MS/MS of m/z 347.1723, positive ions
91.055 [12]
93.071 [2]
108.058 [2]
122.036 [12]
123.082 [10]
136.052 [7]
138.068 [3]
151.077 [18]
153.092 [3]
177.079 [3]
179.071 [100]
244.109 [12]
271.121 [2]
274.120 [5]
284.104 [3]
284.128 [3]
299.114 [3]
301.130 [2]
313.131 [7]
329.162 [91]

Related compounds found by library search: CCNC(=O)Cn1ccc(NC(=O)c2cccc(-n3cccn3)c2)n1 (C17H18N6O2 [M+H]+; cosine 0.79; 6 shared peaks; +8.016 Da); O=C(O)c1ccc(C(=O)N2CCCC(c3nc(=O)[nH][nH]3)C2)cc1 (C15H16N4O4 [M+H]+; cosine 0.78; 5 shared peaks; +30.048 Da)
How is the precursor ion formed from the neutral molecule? [M+H]+
Formula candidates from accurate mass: C10H19F5N8 (-0.8 ppm), C17H22N4O4 (+2.7 ppm), C16H26O8 (+6.5 ppm), C14H28F2O5S (+7.1 ppm); 54 CHNOPSFCl formulas within 10 ppm
Anyone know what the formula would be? C17H22N4O4
Note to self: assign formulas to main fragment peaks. 329.162 C17H21N4O3+, 179.071 C10H11O3+, 151.077 C9H11O2+, 122.036 C5H4N3O+, 91.055 C7H7+
Annotated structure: CCNC(=O)Cn1ccc(NC(=O)c2cc(OC)c(C)c(OC)c2)n1
MS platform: Bruker timsTOF Pro 2
Collision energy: 40 eV
Collision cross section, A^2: 193.6
